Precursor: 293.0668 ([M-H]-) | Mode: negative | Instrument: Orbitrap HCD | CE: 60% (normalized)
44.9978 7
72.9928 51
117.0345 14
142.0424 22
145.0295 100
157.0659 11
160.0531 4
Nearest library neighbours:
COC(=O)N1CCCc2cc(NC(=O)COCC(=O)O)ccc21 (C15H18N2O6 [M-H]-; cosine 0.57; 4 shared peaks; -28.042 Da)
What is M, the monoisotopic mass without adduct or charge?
294.0740
Top-ranked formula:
C14H14O7
Give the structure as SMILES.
COc1cc(OC)c2c(=O)oc(CC(O)C(=O)O)cc2c1
